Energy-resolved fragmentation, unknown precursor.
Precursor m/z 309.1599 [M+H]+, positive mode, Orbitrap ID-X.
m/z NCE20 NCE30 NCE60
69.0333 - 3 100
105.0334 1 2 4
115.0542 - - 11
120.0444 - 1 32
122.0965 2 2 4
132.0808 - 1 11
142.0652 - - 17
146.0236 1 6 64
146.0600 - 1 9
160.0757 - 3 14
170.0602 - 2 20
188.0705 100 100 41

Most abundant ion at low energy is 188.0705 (C11H10NO2+); at high energy it is 69.0333 (C4H5O+).
- Determine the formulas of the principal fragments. 188.0705 C11H10NO2+, 170.0602 C11H8NO+, 160.0757 C10H10NO+, 146.0236 C8H4NO2+, 142.0652 C10H8N+, 132.0808 C9H10N+, 120.0444 C7H6NO+, 69.0333 C4H5O+
- Which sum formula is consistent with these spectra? C19H20N2O2
- Assigned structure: Cc1ccc(NC(=O)c2ccccc2NC(=O)C2CC2)cc1C
